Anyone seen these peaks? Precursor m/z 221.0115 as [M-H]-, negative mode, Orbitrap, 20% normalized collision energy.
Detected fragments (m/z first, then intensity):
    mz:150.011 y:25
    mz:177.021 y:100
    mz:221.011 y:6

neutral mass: 222.0196
formula: C10H7ClN2O2
fragments: 177.021 C9H6ClN2-
neutral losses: CO2 (carbon dioxide) to 177.021
smiles: O=C(O)c1cnn(-c2ccc(Cl)cc2)c1
